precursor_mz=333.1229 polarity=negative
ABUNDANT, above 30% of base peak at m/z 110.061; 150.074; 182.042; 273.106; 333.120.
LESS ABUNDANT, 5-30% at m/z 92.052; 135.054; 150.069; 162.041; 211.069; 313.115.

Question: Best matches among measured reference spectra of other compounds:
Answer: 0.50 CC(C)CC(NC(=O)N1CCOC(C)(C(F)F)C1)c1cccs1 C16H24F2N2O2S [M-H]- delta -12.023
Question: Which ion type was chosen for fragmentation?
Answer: [M-H]-
Question: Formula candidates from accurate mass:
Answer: C15H18F4N2O2 (-0.8 ppm), C10H16F2N8O3 (-3.5 ppm), C18H20F2N2S (-4.0 ppm), C14H23ClF4O2 (-6.3 ppm), C8H21F2N6O4P (-8.4 ppm); 62 CHNOPSFCl formulas within 10 ppm
Question: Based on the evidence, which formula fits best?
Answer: C15H18F4N2O2
Question: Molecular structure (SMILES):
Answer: FC(F)C1(O)CCN(C(=O)NC(C)c2ccc(F)cc2F)CC1
Question: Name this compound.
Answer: 4-(difluoromethyl)-N-[(1S)-1-(2,4-difluorophenyl)ethyl]-4-hydroxypiperidine-1-carboxamide
Question: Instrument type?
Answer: Bruker timsTOF Pro 2
Question: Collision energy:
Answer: 20 eV
Question: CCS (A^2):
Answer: 172.2
